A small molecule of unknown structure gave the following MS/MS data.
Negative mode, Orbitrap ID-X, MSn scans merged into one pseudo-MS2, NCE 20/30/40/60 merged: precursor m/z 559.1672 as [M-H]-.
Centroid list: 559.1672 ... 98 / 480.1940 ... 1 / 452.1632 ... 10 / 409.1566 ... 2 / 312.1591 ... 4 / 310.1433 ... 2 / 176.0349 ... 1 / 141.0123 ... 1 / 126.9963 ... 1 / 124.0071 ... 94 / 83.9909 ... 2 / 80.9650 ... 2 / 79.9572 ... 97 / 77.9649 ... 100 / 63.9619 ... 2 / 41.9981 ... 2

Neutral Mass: 560.1763
Precursor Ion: C26H31N4O6S2-
Fragments: 452.1632 C24H26N3O4S-, 79.9572 O3S-, 77.9649 NO2S-
Formula: C26H32N4O6S2
Rdbe: 13
Groups: amide; methoxy; sulfonamide; benzene ring; thiazole
Smiles: CCNS(=O)(=O)NC(=O)c1csc(CN(CCCc2ccccc2)C(=O)c2cc(OC)c(C)c(OC)c2)n1
